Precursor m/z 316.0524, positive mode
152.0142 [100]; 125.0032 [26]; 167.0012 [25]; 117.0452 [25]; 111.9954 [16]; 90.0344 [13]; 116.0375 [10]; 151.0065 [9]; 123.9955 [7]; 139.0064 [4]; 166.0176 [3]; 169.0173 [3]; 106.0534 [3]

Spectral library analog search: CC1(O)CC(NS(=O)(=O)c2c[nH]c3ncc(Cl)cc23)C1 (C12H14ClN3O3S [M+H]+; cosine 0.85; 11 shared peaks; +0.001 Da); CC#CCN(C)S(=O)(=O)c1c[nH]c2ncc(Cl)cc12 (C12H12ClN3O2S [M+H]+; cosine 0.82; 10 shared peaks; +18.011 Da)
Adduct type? [M+H]+
Monoisotopic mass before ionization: 315.0444
Molecular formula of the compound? C12H14ClN3O3S
Output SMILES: C=CC(COC)NS(=O)(=O)c1c[nH]c2ncc(Cl)cc12
Instrument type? Bruker timsTOF Pro 2
Which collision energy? 60 eV
Collision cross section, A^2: 172.4
